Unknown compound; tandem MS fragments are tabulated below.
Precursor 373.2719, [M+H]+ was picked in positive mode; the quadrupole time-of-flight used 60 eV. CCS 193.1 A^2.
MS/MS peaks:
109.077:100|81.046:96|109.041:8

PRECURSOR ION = C20H33N6O+
FORMULA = C20H32N6O
RDBE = 8
GROUPS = amide, tertiary amine, pyrazole
SMILES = CC(CC)n1nc(C(=O)N2CCCN(Cc3cnn(CC)c3)CC2)cc1C
